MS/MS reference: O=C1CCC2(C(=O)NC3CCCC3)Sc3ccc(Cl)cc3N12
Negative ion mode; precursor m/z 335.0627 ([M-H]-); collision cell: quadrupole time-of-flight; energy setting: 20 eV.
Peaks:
335.0627 434 C16H16ClN2O2S-; 307.0683 1000 C15H16ClN2OS-; 223.9939 124 C10H7ClNOS-; 209.0511 37; 178.0872 851 C10H12NO2-;
167.9678 79 C7H3ClNS-; 156.9755 94
